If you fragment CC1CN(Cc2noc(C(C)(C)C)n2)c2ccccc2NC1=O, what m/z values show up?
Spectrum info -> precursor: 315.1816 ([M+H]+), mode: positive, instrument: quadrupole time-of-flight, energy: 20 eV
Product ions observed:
• 133.0764 : 44 (C8H9N2+)
• 158.0716 : 3 (C9H8N3+)
• 189.1031 : 100 (C11H13N2O+)
• 214.0989 : 4 (C12H12N3O+)
• 259.1565 : 8 (C14H19N4O+)
• 315.1816 : 4 (C17H23N4O2+)
